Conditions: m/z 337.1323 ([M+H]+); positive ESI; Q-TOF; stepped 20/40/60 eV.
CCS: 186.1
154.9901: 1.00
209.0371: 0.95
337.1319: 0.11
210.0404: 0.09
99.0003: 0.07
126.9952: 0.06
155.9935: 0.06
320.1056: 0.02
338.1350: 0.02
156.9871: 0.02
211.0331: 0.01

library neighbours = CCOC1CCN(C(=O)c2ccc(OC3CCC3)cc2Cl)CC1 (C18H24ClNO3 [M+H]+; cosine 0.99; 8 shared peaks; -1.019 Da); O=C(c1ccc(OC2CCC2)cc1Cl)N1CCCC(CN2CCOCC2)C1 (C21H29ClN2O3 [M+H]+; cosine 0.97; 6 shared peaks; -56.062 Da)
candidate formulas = C9H23Cl2FN6O2 (+2.0 ppm), C17H21ClN2O3 (+2.8 ppm), C13H19F3N4OS (+5.5 ppm); 66 CHNOPSFCl formulas within 10 ppm
formula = C17H21ClN2O3
fragments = 209.0371 C11H10ClO2+; 154.9901 C7H4ClO2+; 126.9952 C6H4ClO+; 99.0003 C5H4Cl+
smiles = C1(=O)CCC(NC(=O)c2ccc(OC3CCC3)cc2Cl)C(C)N1
